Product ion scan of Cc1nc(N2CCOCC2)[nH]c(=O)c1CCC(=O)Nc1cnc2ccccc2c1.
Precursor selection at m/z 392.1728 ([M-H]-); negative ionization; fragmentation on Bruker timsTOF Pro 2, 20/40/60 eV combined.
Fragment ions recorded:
strong (>30%): 143.0620 392.1733
medium (5-30%): 116.0507 248.1043
weak (<5%): 206.0943 233.0804
CCS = 203.2
